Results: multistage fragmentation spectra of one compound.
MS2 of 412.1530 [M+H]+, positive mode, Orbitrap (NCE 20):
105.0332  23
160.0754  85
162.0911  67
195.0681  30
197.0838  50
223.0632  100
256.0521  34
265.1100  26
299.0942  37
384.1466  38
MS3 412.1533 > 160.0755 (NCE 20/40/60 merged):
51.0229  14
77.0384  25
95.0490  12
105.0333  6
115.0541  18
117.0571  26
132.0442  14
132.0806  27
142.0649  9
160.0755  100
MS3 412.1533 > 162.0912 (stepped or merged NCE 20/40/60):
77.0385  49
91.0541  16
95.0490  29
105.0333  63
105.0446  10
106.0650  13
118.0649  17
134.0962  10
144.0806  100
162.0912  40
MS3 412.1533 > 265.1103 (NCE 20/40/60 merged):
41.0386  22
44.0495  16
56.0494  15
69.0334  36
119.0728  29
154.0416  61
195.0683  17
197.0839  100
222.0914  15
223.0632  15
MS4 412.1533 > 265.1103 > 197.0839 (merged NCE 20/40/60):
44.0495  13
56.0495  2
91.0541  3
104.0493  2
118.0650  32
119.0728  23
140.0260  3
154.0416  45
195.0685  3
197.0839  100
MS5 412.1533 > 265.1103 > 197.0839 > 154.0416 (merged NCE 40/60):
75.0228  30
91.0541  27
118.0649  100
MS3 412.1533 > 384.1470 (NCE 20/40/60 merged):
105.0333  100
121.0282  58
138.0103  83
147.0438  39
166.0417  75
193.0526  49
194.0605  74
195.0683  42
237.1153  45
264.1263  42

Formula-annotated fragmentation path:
C21H23ClN5O2+ -(C7H5N3O)-> C14H18ClN2O+ -(C4H4O)-> C10H14ClN2+ -(C2H5N)-> C8H9ClN+
C21H23ClN5O2+ -(N2)-> C21H23ClN3O2+
1. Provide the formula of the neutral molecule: C21H22ClN5O2
2. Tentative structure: CCC(C(=O)N1CCN(c2cccc(Cl)c2)CC1)n1nnc2ccccc2c1=O
